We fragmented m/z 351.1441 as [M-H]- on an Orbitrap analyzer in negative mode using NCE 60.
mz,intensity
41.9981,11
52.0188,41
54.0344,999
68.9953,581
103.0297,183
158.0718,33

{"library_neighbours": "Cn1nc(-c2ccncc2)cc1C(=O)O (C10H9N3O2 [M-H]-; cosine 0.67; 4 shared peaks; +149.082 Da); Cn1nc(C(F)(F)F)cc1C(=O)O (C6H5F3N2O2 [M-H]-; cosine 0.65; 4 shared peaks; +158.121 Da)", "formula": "C17H19F3N4O", "fragments": "158.0718 C9H8N3-; 68.9953 CF3-", "groups": "amide; pyridine; pyrazole; trifluoromethyl", "smiles": "Cn1nc(-c2cccnc2)cc1C(=O)NC1(C(F)(F)F)CCCCC1"}
